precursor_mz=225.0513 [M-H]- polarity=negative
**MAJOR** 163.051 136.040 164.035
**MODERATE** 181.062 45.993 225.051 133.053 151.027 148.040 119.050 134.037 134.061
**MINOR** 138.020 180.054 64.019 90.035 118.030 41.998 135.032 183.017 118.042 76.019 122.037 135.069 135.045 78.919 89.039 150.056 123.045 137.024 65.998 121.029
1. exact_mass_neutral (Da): 226.0590
2. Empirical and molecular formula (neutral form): C9H10N2O5
3. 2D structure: NC(Cc1ccc(O)c([N+](=O)[O-])c1)C(=O)O
4. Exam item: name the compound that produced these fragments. 3-Nitro-L-tyrosine
5. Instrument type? Orbitrap ID-X, MSn scans merged into one pseudo-MS2
6. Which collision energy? merged NCE 20/30/40/60
